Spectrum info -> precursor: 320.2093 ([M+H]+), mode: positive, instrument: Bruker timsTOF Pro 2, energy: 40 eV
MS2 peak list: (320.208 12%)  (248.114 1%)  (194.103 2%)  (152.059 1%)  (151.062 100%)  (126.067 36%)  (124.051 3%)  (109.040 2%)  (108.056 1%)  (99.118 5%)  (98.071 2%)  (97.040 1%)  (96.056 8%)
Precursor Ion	C16H26N5O2+
Formula	C16H25N5O2
Smiles	CCCCC(CC)C(=O)N(C)Cc1nnc2c(=O)n(C)ccn12
Name	2-ethyl-N-methyl-N-({7-methyl-8-oxo-7H,8H-[1,2,4]triazolo[4,3-a]pyrazin-3-yl}methyl)hexanamide
